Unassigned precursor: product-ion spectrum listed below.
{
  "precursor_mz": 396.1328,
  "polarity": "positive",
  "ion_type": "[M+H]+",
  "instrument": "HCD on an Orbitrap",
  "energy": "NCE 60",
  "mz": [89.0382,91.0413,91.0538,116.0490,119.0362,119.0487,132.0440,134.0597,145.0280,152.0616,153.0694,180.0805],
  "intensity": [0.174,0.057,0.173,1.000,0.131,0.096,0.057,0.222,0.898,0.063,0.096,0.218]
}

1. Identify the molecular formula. C24H17N3O3
2. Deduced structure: N#Cc1ccccc1COc1ccc(C=NNC(=O)c2cc3ccccc3o2)cc1
